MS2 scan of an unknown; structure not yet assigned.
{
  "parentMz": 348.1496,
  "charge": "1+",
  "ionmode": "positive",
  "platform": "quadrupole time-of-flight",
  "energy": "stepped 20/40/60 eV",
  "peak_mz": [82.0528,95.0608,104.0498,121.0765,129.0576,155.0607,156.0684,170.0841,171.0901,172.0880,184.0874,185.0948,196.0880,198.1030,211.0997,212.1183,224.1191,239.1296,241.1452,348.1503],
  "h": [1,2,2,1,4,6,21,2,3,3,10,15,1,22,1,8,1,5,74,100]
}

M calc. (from [M+H]+): 348.1496 - 1.0073 = 347.1423 Da
Q: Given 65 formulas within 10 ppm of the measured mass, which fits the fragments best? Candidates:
C14H15F2N9 +1.4 ppm, 100%
C11H16F3N9O -1.9 ppm, 95%
C16H21N5O2S +2.1 ppm, 100%
C21H18FN3O -3.1 ppm, 98%
C18H19F2N3O2 -6.4 ppm, 98%
In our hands C16H21N5O2S and C14H15F2N9 covered the product ions equally; we went with C16H21N5O2S (+2.1 ppm, RDBE 9).
Major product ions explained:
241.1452 C14H17N4+, loss of C2H5NO2S
239.1296 C14H15N4+, loss of C2H7NO2S
212.1183 C13H14N3+, loss of C3H8N2O2S
198.1030 C12H12N3+, loss of C4H10N2O2S
184.0874 C11H10N3+, loss of C5H12N2O2S
156.0684 C10H8N2+, loss of C6H14N3O2S
155.0607 C10H7N2+, loss of C6H15N3O2S
Record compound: N-ethyl-4-(2-phenylpyrimidin-4-yl)piperazine-1-sulfonamide [C16H21N5O2S] CCNS(=O)(=O)N1CCN(c2ccnc(-c3ccccc3)n2)CC1
